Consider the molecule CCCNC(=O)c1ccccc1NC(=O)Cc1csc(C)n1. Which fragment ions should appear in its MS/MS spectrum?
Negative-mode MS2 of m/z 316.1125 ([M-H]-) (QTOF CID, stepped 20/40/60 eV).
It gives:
strong (>30%): 177.1033 92.0506
medium (5-30%): 316.1132 203.0830
weak (<5%): 138.0015 70.9960
Ion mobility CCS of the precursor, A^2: 177.8
